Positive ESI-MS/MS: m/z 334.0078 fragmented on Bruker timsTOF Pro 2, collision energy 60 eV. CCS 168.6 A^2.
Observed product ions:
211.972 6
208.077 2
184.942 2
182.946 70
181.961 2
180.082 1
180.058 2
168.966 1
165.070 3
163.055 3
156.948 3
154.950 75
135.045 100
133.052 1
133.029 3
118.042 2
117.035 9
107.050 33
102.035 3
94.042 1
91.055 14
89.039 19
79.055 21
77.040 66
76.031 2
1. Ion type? [M+H]+
2. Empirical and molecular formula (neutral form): C15H12BrNO3
3. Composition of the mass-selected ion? C15H13BrNO3+
4. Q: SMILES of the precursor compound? O=C(O)c1cccc(CNC(=O)c2ccccc2Br)c1
5. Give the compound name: 3-{[(2-bromophenyl)formamido]methyl}benzoic acid
